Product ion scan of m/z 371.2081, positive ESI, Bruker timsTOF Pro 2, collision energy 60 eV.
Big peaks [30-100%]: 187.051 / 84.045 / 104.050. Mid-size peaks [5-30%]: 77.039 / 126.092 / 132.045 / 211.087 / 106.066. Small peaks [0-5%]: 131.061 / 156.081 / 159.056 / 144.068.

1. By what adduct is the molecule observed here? [M+H]+
2. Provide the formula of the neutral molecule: C20H26N4O3
3. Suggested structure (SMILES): C1C(NC(=O)c2nn(-c3ccccc3)cc2OCCC)CC(=O)N1C(C)C
